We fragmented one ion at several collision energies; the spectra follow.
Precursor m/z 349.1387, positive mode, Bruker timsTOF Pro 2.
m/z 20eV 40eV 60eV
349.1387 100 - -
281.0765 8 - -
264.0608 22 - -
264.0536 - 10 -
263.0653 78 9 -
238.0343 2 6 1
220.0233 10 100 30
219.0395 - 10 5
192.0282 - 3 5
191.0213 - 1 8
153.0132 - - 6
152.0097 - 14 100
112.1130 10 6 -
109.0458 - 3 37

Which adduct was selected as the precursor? [M+H]+
Major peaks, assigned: 263.0653 C13H12FN2OS+; 220.0233 C11H7FNOS+; 219.0395 C11H8FN2S+; 112.1130 C7H14N+; 109.0458 C7H6F+
Write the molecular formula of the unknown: C18H21FN2O2S
Predicted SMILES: C1CN(C(=O)c2csc(Cc3cccc(F)c3)n2)C(C)C(C)(C)O1
Compound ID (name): 4-{2-[(3-fluorophenyl)methyl]-1,3-thiazole-4-carbonyl}-2,2,3-trimethylmorpholine
